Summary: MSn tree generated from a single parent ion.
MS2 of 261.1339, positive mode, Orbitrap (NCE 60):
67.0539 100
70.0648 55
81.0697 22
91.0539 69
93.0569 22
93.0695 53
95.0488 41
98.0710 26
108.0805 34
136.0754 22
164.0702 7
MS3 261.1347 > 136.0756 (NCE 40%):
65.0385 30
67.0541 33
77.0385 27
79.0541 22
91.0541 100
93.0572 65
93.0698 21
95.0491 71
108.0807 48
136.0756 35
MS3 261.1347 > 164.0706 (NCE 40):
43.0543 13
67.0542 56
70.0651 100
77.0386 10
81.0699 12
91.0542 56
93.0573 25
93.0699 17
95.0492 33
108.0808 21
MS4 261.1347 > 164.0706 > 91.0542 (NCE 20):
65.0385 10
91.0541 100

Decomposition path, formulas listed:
C13H17N4O2+ -(C5H7N3O)-> C8H10NO+
C13H17N4O2+ -(C4H7N3)-> C9H10NO2+
Which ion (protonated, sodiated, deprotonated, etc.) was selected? [M+H]+. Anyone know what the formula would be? C13H16N4O2. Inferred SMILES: CC(C)c1cc(C(=O)Nc2ccnn2C)cc(=O)[nH]1.
